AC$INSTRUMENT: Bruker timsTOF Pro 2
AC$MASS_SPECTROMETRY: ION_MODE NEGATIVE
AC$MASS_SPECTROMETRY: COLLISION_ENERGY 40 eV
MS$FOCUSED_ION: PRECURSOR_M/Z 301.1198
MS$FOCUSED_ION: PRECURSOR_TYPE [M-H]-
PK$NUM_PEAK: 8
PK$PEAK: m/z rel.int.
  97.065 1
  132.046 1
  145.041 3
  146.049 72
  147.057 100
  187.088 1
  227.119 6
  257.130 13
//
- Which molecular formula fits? C16H18N2O4
- How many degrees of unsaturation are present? 9
- 2D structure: Cc1ccc2oc(N3CC4COCCC4(C(=O)O)C3)nc2c1
- What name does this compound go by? rac-(3aR,7aR)-2-(5-methyl-1,3-benzoxazol-2-yl)-octahydropyrano[3,4-c]pyrrole-7a-carboxylic acid
